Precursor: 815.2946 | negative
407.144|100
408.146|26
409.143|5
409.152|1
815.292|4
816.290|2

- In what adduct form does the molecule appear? [2M-H]-
- Mass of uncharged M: 408.1508
- Formula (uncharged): C23H24N2O3S
- Instrument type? Bruker timsTOF Pro 2
- CE: 20 eV
- CCS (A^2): 276.9
